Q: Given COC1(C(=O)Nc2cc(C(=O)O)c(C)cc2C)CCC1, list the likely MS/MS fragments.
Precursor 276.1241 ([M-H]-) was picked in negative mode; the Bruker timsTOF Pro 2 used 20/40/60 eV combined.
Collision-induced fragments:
strong (>30%): 232.1347 [C14H18NO2-] 276.1249 [C15H18NO4-]
medium (5-30%): 96.0458 [C5H6NO-] 128.0718 [C6H10NO2-]
weak (<5%): 204.1039 [C12H14NO2-]
